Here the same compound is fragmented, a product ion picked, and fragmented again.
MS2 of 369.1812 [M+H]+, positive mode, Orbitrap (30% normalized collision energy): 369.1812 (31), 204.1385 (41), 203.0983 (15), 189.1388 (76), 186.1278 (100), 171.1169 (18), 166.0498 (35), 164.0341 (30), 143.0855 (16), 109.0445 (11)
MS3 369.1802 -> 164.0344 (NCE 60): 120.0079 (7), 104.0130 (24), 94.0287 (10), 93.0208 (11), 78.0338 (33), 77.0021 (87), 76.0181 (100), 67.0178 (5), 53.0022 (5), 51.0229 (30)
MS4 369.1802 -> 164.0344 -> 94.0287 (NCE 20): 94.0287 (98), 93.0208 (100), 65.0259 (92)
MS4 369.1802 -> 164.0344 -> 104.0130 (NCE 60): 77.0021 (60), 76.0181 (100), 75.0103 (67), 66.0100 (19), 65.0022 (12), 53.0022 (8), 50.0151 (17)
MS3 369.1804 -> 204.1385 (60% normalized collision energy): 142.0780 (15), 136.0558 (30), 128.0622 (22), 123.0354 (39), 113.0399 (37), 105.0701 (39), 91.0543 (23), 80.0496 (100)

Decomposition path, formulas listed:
C21H25N2O4+ -(C13H19NO)-> C8H6NO3+ -(C3H2O2)-> C5H4NO+
C21H25N2O4+ -(C13H19NO)-> C8H6NO3+ -(C2H4O2)-> C6H2NO+
C21H25N2O4+ -(C8H7NO3)-> C13H18NO+
FORMULA: C21H24N2O4
SMILES: COC(=O)c1cncc(C(=O)N2CCC(C(O)c3ccccc3C)CC2)c1
